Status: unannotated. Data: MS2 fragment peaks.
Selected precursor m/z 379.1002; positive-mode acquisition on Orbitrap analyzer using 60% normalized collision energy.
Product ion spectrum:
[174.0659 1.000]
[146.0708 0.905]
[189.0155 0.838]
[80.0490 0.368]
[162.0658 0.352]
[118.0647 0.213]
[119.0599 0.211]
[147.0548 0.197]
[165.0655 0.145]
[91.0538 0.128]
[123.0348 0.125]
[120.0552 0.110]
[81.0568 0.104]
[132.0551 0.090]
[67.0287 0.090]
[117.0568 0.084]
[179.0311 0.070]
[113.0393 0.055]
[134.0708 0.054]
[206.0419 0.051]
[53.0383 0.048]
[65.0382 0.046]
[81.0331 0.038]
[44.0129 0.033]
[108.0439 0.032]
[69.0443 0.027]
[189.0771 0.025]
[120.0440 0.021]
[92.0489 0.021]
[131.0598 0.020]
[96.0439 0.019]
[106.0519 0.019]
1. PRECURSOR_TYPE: [M+H]+
2. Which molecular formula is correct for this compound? C17H13F3N4O3
3. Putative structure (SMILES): O=C(c1cccc(OC(F)(F)F)c1)N1CCc2nc3cc[nH]n3c(=O)c2C1
